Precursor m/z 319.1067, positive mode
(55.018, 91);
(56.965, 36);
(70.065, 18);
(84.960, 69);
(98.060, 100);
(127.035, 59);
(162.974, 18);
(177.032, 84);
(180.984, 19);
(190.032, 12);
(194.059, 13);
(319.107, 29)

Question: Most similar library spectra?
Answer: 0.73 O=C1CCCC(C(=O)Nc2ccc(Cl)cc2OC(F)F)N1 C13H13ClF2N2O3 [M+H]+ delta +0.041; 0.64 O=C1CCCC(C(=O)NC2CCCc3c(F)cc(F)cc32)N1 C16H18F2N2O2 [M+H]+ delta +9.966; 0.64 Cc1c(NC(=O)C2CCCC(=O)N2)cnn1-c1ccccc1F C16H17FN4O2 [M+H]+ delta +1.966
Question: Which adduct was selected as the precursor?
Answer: [M+H]+
Question: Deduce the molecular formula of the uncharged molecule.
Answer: C14H14F4N2O2
Question: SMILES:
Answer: O=C1CCCC(C(=O)NCc2ccc(F)cc2C(F)(F)F)N1
Question: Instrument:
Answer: Orbitrap ID-X, MSn scans merged into one pseudo-MS2
Question: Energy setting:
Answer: NCE 20/30/40/60 merged
